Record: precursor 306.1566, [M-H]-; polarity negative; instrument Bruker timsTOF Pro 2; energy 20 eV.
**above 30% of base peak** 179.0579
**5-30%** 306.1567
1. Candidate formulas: C12H23F2N5S (-1.1 ppm), C14H21N5O3 (-1.8 ppm), C13H25NO7 (+2.5 ppm), C11H22FN5O4 (-5.6 ppm), C10H25N7S2 (+8.4 ppm); 15 CHNOPSFCl formulas within 10 ppm
2. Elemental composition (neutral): C14H21N5O3
3. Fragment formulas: 179.0579 C7H7N4O2-
4. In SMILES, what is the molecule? CC(C(=O)NC(C)(C)C)n1cnc2c1c(=O)n(C)c(=O)n2C
